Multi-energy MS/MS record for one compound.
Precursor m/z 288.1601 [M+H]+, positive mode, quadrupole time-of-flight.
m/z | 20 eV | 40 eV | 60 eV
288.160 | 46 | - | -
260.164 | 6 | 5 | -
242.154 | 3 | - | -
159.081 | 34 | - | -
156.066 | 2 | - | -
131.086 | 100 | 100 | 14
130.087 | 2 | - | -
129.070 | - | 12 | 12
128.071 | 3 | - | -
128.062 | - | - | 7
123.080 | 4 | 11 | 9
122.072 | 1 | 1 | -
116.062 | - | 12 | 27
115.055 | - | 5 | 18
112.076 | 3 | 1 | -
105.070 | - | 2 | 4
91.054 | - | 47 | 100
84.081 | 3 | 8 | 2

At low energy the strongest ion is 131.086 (C10H11+), but at high energy 91.054 (C7H7+) outgrows it.
{"formula": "C17H21NO3", "smiles": "Cc1ccccc1C1(C(=O)N2CCC(C)(C(=O)O)C2)CC1"}
